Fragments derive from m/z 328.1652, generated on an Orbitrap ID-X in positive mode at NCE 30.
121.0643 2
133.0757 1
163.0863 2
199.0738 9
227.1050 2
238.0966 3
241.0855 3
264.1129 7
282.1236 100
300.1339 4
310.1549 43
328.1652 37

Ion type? [M+H]+. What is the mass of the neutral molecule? 327.1583. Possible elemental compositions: C15H25ClF3NO (+0.8 ppm), C18H21N3O3 (-1.1 ppm), C12H22N7O2P (+2.0 ppm), C18H24ClF2N (+4.2 ppm); 18 CHNOPSFCl formulas within 5 ppm. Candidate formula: C18H21N3O3. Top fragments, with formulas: 310.1549 C18H20N3O2+, 300.1339 C16H18N3O3+, 282.1236 C16H16N3O2+, 264.1129 C16H14N3O+, 199.0738 C11H9N3O+. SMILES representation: CCOc1ccccc1NC(=O)c1cc(C2CCOCC2)ncn1.
